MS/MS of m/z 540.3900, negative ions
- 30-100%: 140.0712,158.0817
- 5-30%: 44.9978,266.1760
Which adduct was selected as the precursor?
[M+HCOO]-
Monoisotopic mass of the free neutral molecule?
495.3924
Formula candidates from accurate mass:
C29H53NO5 (-1.2 ppm), C30H57NS2 (-2.9 ppm), C22H51ClFN9 (-4.4 ppm), C23H51F2N7S (+4.7 ppm); 16 CHNOPSFCl formulas within 5 ppm
Molecular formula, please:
C29H53NO5
Compound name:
orlistat
In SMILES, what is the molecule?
CCCCCCCCCCCC(CC1OC(=O)C1CCCCCC)OC(=O)C(CC(C)C)NC=O
MS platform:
Orbitrap ID-X
CE:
15% (normalized)
